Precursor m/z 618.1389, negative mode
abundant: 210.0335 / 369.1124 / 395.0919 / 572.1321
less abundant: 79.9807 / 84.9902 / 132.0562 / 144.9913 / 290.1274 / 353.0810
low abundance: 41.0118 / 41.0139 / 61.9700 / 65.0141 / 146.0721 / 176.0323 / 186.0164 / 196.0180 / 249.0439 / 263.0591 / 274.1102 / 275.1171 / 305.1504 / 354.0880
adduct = [M+HCOO]-
formula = C25H22F3N7O4S
neutral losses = CH2O2 (formic acid from the adduct) to 572.1321
smiles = CN(c1ccc(NC(=O)Nc2ccc(OC(F)(F)F)cc2)cc1)c1ccnc(Nc2cccc(S(N)(=O)=O)c2)n1
instrument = Orbitrap ID-X
collision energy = NCE 15/20/60 merged
